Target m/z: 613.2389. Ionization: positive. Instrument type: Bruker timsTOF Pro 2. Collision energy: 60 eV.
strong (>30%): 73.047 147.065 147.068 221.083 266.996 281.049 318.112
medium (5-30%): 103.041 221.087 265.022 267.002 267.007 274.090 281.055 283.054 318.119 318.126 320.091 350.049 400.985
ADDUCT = [2M+Na]+
PRECURSOR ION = C30H42N2NaO6S2+
FRAGMENTS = 147.068 C9H9NO+
FORMULA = C15H21NO3S
GROUPS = carboxylic acid; amide; piperidine; thiophene
SMILES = O=C(O)CCC1CCCN(C(=O)CCc2ccsc2)C1
